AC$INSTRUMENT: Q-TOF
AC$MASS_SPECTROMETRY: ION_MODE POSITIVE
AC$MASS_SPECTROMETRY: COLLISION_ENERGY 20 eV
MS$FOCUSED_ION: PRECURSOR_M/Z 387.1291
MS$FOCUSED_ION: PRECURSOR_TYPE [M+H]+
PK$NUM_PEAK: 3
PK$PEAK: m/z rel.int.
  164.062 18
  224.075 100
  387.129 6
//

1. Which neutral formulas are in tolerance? C19H19FN4O2S (+1.4 ppm), C17H23ClN2O6 (-6.8 ppm), C18H24Cl2F4 (+7.0 ppm), C16H23FN4O2S2 (-7.3 ppm); 143 CHNOPSFCl formulas within 10 ppm
2. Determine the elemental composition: C19H19FN4O2S
3. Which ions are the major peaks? 224.075 C11H14NO2S+, 164.062 C8H7FN3+
4. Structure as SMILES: CC(Nc1ncnc2c(F)cccc12)c1ccc(N2CCCS2(=O)=O)cc1
